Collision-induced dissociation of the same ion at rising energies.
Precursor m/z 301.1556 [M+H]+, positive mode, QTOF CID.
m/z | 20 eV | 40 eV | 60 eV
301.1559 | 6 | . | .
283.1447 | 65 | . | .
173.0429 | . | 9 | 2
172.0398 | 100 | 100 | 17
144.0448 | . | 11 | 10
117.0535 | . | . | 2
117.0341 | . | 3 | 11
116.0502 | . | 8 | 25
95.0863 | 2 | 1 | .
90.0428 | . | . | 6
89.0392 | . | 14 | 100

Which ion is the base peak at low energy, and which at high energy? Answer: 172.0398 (C10H6NO2+) and 89.0392 (C7H5+), respectively.
Formula: C17H20N2O3
Smiles: CC1(O)CCCN(C(=O)c2ccc(-c3cnco3)cc2)CC1
